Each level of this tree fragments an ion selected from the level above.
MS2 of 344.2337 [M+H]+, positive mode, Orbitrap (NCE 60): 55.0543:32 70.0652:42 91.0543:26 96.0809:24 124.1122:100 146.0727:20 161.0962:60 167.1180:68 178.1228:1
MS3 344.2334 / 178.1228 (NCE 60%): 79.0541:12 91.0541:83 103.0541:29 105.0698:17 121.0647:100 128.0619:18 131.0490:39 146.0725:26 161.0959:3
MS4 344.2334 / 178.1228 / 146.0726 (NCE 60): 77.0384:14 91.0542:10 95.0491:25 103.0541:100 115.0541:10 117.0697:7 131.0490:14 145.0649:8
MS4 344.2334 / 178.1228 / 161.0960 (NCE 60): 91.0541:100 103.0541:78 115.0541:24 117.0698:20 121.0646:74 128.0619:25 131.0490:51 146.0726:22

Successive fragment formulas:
C20H30N3O2+, minus C9H14N2O gives C11H16NO+, minus CH6N gives C10H10O+
C20H30N3O2+, minus C9H14N2O gives C11H16NO+, minus H3N gives C11H13O+
- Chemical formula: C20H29N3O2
- Top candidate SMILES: COc1ccc(C2CCN(C(=O)NC3CCN(C4CC4)CC3)C2)cc1
